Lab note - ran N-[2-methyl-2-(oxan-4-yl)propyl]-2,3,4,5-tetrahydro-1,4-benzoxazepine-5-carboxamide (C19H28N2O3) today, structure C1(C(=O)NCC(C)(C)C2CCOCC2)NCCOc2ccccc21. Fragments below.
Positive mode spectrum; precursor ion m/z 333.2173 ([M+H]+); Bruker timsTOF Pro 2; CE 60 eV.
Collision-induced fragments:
m/z (Th):
77.0398; 91.0552; 103.0551; 120.0455; 121.0657; 131.0507; 133.0529; 148.0760
Height:
5; 11; 10; 8; 11; 17; 5; 100
label:
C6H5+; C7H7+; C8H7+; C7H6NO+; C8H9O+; C9H7O+; C8H7NO+; C9H10NO+
Ion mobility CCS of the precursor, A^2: 181.4
